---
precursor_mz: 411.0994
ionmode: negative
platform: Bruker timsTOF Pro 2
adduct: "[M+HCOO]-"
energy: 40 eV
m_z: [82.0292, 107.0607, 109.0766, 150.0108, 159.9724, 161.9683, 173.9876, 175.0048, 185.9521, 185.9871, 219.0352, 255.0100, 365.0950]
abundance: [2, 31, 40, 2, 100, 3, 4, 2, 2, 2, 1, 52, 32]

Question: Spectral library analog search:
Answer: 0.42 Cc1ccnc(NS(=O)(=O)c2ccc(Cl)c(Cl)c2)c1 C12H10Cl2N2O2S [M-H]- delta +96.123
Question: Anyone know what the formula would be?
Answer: C17H20Cl2N4O
Question: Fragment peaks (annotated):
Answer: 365.0950 C17H19Cl2N4O-; 255.0100 C11H9Cl2N2O-; 159.9724 C6H4Cl2N-; 109.0766 C6H9N2-; 107.0607 C6H7N2-
Question: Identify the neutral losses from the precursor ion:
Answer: CH2O2 (formic acid from the adduct) to 365.0950
Question: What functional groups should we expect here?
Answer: aniline nitrogen, nitrile, urea, benzene ring, piperidine, pyrrolidine, aryl chloride
Question: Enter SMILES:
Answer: N#CC1CCN(C(=O)NC2CCN(c3ccc(Cl)cc3Cl)C2)CC1
